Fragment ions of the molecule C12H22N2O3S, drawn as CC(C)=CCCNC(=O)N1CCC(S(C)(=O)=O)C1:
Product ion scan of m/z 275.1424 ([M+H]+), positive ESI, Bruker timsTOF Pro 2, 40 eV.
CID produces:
70.067 105 C4H8N+
81.002 59 CH5O2S+
84.082 36 C5H10N+
96.045 38 C5H6NO+
121.033 90 C4H9O2S+
133.033 87 C5H9O2S+
150.059 999 C5H12NO2S+
176.038 219 C6H10NO3S+
CCS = 158.2
